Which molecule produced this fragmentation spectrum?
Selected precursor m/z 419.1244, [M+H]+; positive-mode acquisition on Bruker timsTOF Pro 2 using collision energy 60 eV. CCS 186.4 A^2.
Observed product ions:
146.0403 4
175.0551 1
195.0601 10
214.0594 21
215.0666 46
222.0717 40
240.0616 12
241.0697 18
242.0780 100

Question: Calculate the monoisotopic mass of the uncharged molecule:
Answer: 418.1163
Question: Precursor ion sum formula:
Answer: C21H21F2N2O3S+
Question: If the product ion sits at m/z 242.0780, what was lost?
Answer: C6H11NO3S
Question: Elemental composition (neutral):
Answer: C21H20F2N2O3S
Question: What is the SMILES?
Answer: O=C(CCc1c(-c2ccc(F)cc2)[nH]c2ccc(F)cc12)NC1CCS(=O)(=O)C1
